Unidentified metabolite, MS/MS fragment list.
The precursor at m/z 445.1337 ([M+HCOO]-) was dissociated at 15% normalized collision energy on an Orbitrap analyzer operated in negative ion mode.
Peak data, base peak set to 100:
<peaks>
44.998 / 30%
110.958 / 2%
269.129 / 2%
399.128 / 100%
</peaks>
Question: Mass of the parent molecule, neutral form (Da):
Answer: 400.1354
Question: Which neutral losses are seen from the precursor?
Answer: CH2O2 (formic acid from the adduct) to 399.128
Question: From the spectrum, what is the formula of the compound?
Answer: C22H22ClFN2O2
Question: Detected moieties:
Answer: amide; benzene ring; aryl fluoride; aryl chloride
Question: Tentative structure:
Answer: O=C(NCc1ccc2c(c1)CCCN2C(=O)C1CCC1)c1cc(F)ccc1Cl
Question: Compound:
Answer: 2-CHLORO-N-[(1-CYCLOBUTANECARBONYL-1,2,3,4-TETRAHYDROQUINOLIN-6-YL)METHYL]-5-FLUOROBENZAMIDE
